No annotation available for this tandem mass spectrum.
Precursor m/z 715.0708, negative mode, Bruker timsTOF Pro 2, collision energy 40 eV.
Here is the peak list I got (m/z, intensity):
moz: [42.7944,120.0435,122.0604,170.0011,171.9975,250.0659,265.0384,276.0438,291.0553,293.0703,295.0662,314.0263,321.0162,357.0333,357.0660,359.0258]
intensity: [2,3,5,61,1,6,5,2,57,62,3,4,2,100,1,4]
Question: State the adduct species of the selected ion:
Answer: [2M-H]-
Question: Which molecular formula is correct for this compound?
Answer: C14H15ClN2O5S
Question: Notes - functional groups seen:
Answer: amide, sulfone, phenol, benzene ring, aryl chloride
Question: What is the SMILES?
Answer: NC(=O)C1CCS(=O)(=O)C12CN(C(=O)c1ccc(Cl)c(O)c1)C2
Question: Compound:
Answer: 2-(4-chloro-3-hydroxybenzoyl)-5,5-dioxo-5lambda6-thia-2-azaspiro[3.4]octane-8-carboxamide
